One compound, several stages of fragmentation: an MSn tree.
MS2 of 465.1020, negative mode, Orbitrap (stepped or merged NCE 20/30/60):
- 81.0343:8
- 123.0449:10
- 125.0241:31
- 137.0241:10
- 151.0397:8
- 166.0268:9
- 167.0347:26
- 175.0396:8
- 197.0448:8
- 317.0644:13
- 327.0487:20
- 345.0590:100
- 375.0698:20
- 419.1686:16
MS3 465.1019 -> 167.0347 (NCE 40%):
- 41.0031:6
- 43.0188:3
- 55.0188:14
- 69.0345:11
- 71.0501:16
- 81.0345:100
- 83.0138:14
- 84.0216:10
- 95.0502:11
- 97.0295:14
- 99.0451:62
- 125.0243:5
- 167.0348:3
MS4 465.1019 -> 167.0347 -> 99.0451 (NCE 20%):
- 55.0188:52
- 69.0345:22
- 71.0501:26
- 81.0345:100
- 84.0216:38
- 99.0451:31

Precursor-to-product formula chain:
C21H21O12- -(C13H14O8)-> C8H7O4- -(C3O2)-> C5H7O2-
In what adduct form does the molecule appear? [M-H]-. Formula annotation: C21H22O12. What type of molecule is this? Flavonoids / Flavonoid glycosides. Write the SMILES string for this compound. O=C1c2c(cc(O)c(C3OC(CO)C(O)C(O)C3O)c2O)OC(c2ccc(O)c(O)c2)C1O. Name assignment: Ulmoside A.
